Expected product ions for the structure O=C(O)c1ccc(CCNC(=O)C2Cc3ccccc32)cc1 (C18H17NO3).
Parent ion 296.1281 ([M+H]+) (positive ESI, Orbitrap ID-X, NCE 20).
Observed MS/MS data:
- large [over 30%]: 131.0491 [C9H7O+],149.0597 [C9H9O2+],160.0757 [C10H10NO+],268.1333 [C17H18NO2+]
- medium [5 to 30%]: 105.0698 [C8H9+],146.0600 [C9H8NO+],164.0707 [C9H10NO2+],296.1283 [C18H18NO3+]
